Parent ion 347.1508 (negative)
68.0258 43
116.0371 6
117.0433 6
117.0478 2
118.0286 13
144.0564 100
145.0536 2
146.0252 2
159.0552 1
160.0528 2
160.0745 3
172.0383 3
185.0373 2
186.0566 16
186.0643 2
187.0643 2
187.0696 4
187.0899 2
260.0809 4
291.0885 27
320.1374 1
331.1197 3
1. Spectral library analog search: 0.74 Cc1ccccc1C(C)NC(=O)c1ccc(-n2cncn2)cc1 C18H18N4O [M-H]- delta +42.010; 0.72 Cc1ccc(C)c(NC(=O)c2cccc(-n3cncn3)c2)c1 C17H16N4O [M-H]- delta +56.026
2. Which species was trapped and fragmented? [M-H]-
3. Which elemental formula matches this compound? C20H20N4O2
4. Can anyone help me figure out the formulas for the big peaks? 291.0885 C16H11N4O2-; 144.0564 C8H6N3-; 68.0258 C2H2N3-
5. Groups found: amide, methoxy, benzene ring
6. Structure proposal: C1CC1C(NC(=O)c1cccc(-n2cncn2)c1)c1ccc(OC)cc1
7. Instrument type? Bruker timsTOF Pro 2
8. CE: 40 eV
9. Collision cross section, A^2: 193.2
